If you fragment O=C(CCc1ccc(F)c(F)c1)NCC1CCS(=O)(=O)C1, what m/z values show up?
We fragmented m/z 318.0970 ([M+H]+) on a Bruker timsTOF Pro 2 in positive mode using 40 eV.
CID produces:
141.0518 100
127.0364 32
133.0327 26
150.0591 10
121.0456 7
101.0393 7
91.0551 2
169.0469 2
Collision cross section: 167.1
